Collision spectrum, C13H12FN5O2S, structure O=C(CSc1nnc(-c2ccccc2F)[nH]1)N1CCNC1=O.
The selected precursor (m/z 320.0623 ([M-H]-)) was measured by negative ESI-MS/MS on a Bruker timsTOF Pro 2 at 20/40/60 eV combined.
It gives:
165.005:16 193.011:24 194.019:12 206.019:17 234.014:100 246.079:12 277.056:36 320.062:59
CCS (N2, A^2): 172.3
